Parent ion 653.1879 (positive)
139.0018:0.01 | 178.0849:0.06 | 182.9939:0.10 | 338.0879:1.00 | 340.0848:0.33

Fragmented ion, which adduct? [2M+Na]+. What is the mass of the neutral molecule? 315.0986. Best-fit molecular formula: C13H18ClN3O4. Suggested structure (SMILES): Cn1cc(Cl)c(C(=O)N(CCC(=O)O)C2CCOCC2)n1. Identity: 3-[1-(4-chloro-1-methyl-1H-pyrazol-3-yl)-N-(oxan-4-yl)formamido]propanoic acid. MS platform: Bruker timsTOF Pro 2. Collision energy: 20/40/60 eV combined. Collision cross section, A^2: 244.5.
